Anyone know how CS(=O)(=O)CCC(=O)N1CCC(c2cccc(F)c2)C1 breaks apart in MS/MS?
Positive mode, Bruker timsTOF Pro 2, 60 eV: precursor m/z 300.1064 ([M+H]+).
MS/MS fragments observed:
m/z 109.0453 (I=100) = C7H6F+
m/z 134.0526 (I=19) = C9H7F+
m/z 149.0772 (I=19) = C10H10F+
m/z 129.0699 (I=16) = C10H9+
m/z 147.0615 (I=16) = C10H8F+
m/z 133.0443 (I=11) = C9H6F+
m/z 146.0539 (I=9) = C10H7F+
m/z 128.0622 (I=8) = C10H8+
Collision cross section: 168.8
